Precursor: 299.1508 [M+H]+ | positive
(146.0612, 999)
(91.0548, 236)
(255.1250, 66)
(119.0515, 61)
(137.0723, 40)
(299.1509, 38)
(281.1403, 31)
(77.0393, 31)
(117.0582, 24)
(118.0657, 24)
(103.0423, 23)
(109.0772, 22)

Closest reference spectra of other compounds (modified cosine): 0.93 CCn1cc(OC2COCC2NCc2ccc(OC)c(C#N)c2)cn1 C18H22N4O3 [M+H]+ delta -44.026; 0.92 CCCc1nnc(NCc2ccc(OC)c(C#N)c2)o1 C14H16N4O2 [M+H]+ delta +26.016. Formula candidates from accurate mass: C13H27FO2S2 (-0.4 ppm), C16H18N4O2 (+1.8 ppm), C8H22N6O4S (+4.0 ppm), C15H23ClN2O2 (-4.3 ppm), C8H23ClN8S (-6.6 ppm); 28 CHNOPSFCl formulas within 10 ppm. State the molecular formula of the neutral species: C16H18N4O2. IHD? 10. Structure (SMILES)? COc1ccc(CNC2CCOC2c2ccn[nH]2)cc1C#N. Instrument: Bruker timsTOF Pro 2. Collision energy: stepped 20/40/60 eV. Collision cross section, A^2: 173.4.
